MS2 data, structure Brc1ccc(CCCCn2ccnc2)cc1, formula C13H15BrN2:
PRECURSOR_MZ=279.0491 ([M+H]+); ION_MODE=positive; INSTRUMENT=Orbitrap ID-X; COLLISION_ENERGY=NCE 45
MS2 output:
168.965:100[C7H6Br+] 69.045:76[C3H5N2+] 279.050:5[C13H16BrN2+] 132.093:3[C10H12+] 104.062:3[C8H8+]
